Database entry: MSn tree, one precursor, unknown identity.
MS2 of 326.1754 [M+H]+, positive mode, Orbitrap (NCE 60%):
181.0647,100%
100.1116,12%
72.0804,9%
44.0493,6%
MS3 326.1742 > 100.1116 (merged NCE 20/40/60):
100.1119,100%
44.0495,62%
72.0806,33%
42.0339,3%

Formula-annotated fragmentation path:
C20H24NO3+ -(C14H10O3)-> C6H14N+
Molecular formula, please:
C20H23NO3
Which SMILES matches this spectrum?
C1(C(=O)OCCN(CC)CC)c2ccccc2Oc2ccccc21
